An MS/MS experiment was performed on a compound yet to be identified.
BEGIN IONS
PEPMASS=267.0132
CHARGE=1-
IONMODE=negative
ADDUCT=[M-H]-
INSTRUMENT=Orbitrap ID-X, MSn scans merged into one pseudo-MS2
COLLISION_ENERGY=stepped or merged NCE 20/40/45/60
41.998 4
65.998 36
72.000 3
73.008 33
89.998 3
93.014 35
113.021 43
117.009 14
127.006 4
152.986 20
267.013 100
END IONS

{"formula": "C12H7ClF2N2O", "smiles": "O=C(Nc1ccc(Cl)nc1)c1ccc(F)c(F)c1"}
